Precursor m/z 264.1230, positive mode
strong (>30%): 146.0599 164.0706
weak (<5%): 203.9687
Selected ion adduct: [M+H]+. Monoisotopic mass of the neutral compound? 263.1158. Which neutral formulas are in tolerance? C14H17NO4 (-0.1 ppm), C12H19F2NOS (+0.7 ppm), C7H17N7O2S (-2.7 ppm), C9H18ClN5O2 (+3.1 ppm), C9H17F4NO3 (+4.8 ppm); 8 CHNOPSFCl formulas within 5 ppm. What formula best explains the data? C14H17NO4. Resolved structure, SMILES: CC(C)(C)OC(=O)N1CCc2cccc(C(=O)O)c21. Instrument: Orbitrap ID-X. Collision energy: NCE 20%.
